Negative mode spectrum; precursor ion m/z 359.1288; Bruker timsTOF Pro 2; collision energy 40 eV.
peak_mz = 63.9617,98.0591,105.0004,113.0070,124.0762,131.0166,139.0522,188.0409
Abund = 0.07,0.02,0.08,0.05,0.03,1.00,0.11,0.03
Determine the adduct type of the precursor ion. [M+HCOO]-
What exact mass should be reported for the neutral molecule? 314.1300
What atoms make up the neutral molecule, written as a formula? C14H22N2O4S
For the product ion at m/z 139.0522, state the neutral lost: C9H16O4S
rdbe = 5
Can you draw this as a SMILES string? CNC(=O)CC1CS(=O)(=O)CCN1C(=O)C#CC(C)(C)C
